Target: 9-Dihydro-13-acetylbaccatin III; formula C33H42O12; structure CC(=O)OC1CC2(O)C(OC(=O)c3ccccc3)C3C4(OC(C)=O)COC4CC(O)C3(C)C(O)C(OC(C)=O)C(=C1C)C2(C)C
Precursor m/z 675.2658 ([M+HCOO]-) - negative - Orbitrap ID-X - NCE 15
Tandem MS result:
m/z (Th)	rel. int.	Ion
121.0289	480	C7H5O2-
587.2485	1000	C31H39O11-
629.2541	79
